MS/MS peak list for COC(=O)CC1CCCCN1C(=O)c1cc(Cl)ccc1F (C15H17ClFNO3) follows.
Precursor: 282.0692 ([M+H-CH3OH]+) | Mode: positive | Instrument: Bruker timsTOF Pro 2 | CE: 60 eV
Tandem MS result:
156.988:639 128.991:999[C6H3ClF+] 108.985:284 93.014:50[C6H2F+] 74.015:46[C6H2+]
CCS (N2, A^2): 158.1
